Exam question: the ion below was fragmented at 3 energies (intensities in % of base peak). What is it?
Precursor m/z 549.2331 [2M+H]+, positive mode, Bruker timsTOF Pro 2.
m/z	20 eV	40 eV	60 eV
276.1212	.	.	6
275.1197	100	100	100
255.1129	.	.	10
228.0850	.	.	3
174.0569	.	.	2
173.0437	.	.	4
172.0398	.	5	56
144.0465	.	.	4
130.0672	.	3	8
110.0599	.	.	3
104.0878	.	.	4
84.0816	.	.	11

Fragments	255.1129 C15H15N2O2+, 172.0398 C10H6NO2+, 84.0816 C5H10N+
Formula	C15H15FN2O2
Smiles	O=C(c1c[nH]c(=O)c2ccccc12)N1CCCC(F)C1
